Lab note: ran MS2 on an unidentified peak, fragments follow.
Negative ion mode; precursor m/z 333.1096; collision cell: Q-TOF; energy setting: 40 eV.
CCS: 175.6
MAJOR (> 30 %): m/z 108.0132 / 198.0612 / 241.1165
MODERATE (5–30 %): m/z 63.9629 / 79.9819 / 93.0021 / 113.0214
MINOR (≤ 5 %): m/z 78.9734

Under [M-H]-, neutral M equals 333.1096 + 1.0073 = 334.1169 Da.
Got 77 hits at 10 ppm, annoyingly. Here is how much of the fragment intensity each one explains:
C15H24FO3PS +0.3 ppm, 100%
C14H20F2N2O3S +1.8 ppm, 100%
C18H23O2PS +3.7 ppm, 100%
C14H23FN2O2S2 -4.9 ppm, 100%
Fragments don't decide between C14H20F2N2O3S and C18H23O2PS here. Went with C14H20F2N2O3S (+1.8 ppm, RDBE 5).
Annotated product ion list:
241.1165 C12H15F2N2O-, loss of C2H4O2S
113.0214 C6H3F2-, loss of C8H16N2O3S
108.0132 C2H6NO2S-, loss of C12H13F2NO
93.0021 C2H5O2S-, loss of C12H14F2N2O
79.9819 H2NO2S-, loss of C14H17F2NO
Fragments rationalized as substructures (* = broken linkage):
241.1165 *NCC(=O)NC(c1ccc(F)c(F)c1)C(C)C
113.0214 *c1ccc(F)c(F)c1
108.0132 *NS(=O)(=O)CC
93.0021 *S(=O)(=O)CC
The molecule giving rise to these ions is CCS(=O)(=O)NCC(=O)NC(c1ccc(F)c(F)c1)C(C)C (C14H20F2N2O3S).
